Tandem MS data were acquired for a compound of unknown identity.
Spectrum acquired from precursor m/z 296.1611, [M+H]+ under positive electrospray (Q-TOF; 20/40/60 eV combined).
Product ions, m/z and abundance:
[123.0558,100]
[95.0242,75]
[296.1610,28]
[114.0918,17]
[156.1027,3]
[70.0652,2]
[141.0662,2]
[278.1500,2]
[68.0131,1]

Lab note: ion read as [M+H]+, so M = 296.1611 - 1.0073 = 295.1538 Da.
19 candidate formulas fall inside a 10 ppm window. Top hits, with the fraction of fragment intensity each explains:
C14H21N3O4 +2.1 ppm, 99%
C9H22ClN7O2 +5.0 ppm, 12%
C8H22N7O3P +5.6 ppm, 14%
C12H18FN7O -6.3 ppm, 97%
Rather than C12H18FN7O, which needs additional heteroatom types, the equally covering C14H21N3O4 is selected (+2.1 ppm, RDBE 6).
Which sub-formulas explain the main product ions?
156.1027 C8H14NO2+, loss of C6H8N2O2
123.0558 C6H7N2O+, loss of C8H15NO3
114.0918 C6H12NO+, loss of C8H10N2O3
95.0242 C4H3N2O+, loss of C10H19NO3
Structural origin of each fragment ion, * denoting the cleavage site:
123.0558 *C(=O)c1cnn(CC)c1
114.0918 *CN(*)CC1CCCO1
95.0242 *C(=O)c1cnn(*)c1
Our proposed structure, c1c(C(=O)N(CCC(=O)O)CC2CCCO2)cnn1CC, matches the formula C14H21N3O4.
